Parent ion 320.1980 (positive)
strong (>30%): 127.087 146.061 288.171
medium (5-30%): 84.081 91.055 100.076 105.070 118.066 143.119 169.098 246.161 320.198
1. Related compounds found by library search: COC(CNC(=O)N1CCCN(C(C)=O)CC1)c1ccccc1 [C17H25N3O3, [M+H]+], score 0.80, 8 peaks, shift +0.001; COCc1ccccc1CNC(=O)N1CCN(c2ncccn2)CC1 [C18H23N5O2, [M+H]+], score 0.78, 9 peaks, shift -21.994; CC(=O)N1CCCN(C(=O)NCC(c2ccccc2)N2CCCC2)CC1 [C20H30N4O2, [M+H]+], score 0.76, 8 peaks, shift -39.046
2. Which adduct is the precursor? [M+H]+
3. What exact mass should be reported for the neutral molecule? 319.1896
4. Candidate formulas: C14H26FN3O4 (0.0 ppm), C10H25N9OS (+1.4 ppm), C17H25N3O3 (+3.5 ppm), C14H29N3O3S (-7.0 ppm), C17H28ClF2N (+9.1 ppm); 18 CHNOPSFCl formulas within 10 ppm
5. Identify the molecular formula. C17H25N3O3
6. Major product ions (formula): 288.171 C16H22N3O2+; 146.061 C9H8NO+; 127.087 C6H11N2O+
7. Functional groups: amide, methoxy, urea, benzene ring
8. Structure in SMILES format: CC(=O)N1CCCN(C(=O)NCc2ccccc2COC)CC1
9. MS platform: Bruker timsTOF Pro 2
10. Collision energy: stepped 20/40/60 eV
